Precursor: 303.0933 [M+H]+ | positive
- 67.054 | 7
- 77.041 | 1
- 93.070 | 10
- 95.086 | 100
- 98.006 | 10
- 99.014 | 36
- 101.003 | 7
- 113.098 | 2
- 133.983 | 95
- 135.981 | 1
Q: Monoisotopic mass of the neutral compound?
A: 302.0856
Q: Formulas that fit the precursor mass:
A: C13H16ClF5 (-0.2 ppm), C13H19ClN2O2S (+1.5 ppm), C8H20Cl2N6S (+4.3 ppm), C9H17F2N2O5P (+5.7 ppm); 55 CHNOPSFCl formulas within 10 ppm
Q: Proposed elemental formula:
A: C13H19ClN2O2S
Q: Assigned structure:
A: C(=O)(Nc1ccsc1Cl)N(C)C1CCC(CO)CC1
Q: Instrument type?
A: Bruker timsTOF Pro 2
Q: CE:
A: 40 eV
Q: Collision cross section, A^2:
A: 165.7
